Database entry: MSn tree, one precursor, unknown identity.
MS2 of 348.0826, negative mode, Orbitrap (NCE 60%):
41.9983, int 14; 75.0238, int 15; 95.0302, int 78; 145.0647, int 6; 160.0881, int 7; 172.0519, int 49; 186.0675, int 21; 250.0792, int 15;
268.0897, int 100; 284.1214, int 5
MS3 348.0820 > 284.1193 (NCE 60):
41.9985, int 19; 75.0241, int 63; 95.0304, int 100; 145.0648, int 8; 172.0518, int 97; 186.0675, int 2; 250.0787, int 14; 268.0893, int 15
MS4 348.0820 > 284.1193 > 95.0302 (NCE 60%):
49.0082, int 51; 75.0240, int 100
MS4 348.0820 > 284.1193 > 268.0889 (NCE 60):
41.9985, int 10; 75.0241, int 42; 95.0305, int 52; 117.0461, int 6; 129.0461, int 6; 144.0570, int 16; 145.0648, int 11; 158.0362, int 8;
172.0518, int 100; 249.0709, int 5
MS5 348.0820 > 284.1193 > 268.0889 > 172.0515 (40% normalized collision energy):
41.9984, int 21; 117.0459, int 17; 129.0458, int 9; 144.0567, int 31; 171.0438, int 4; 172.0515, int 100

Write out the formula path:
C16H15FN3O3S- -(O2S)-> C16H15FN3O- -(C10H11N3O)-> C6H4F-
C16H15FN3O3S- -(O2S)-> C16H15FN3O- -(CH4)-> C15H11FN3O-
ADDUCT	[M-H]-
FORMULA	C16H16FN3O3S
SMILES	Cc1cc2c(cc1NC(=O)c1cccc(F)c1)N(C)S(=O)(=O)N2C
